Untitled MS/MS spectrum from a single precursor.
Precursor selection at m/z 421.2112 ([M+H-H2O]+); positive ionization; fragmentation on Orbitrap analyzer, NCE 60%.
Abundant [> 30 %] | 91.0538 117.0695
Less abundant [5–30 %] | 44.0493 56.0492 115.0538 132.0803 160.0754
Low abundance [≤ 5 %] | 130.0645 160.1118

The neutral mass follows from [M+H-H2O]+ as 421.2112 + 17.0033 = 438.2145 Da.
Exam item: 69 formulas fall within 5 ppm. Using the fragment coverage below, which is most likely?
C19H31N6O4P +0.1 ppm, 100%
C20H31ClN6O3 -0.3 ppm, 100%
C20H30F4N2O4 +0.7 ppm, 100%
C18H27FN8O4 +1.3 ppm, 100%
C25H30N2O5 -2.2 ppm, 100%
Tied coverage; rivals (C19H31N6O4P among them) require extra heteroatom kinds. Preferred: C25H30N2O5, -2.2 ppm, RDBE 12.
Product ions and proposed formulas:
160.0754 C10H10NO+, loss of C15H19NO3
132.0803 C9H10N+, loss of C16H19NO4
117.0695 C9H9+, loss of C16H20N2O4
115.0538 C9H7+, loss of C16H22N2O4
91.0538 C7H7+, loss of C18H22N2O4; benzyl/tropylium
56.0492 C3H6N+, loss of C22H23NO4
44.0493 C2H6N+, loss of C23H23NO4
Fragment-to-structure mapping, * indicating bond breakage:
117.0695 *C(*)CCc1ccccc1
115.0538 *C(*)CCc1ccccc1
91.0538 *Cc1ccccc1
Structure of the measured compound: quinapril, C25H30N2O5, CCOC(=O)C(CCc1ccccc1)NC(C)C(=O)N1Cc2ccccc2CC1C(=O)O.
State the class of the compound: Amino acids, peptides, and analogues
